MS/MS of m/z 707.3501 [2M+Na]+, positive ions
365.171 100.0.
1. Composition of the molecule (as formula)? C17H22N6O2
2. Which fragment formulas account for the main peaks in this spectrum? 365.171 C17H22N6NaO2+
3. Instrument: Bruker timsTOF Pro 2
4. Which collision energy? 40 eV
5. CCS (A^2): 266.3
